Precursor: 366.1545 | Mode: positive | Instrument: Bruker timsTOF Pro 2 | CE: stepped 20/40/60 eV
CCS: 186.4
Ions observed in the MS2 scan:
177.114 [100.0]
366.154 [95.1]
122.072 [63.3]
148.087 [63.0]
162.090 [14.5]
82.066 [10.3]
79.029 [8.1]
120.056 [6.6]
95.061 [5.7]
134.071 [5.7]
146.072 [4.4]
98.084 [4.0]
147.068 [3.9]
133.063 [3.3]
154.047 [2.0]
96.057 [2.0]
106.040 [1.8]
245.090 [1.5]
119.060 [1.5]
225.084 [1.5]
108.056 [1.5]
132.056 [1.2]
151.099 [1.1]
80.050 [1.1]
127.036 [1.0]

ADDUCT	[M+H]+
NEUTRAL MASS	365.1463
PRECURSOR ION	C17H19F3N5O+
FRAGMENTS	177.114 C9H13N4+, 148.087 C8H10N3+, 146.072 C8H8N3+, 134.071 C7H8N3+, 122.072 C6H8N3+, 95.061 C5H7N2+, 82.066 C5H8N+, 79.029 C4H3N2+
FORMULA	C17H18F3N5O
RDBE	10
GROUPS	amide, tertiary amine, aniline nitrogen, benzene ring, piperazine, trifluoromethyl
SMILES	O=C(CN1CCN(c2cnccn2)CC1)Nc1ccccc1C(F)(F)F
NAME	2-[4-(pyrazin-2-yl)piperazin-1-yl]-N-[2-(trifluoromethyl)phenyl]acetamide
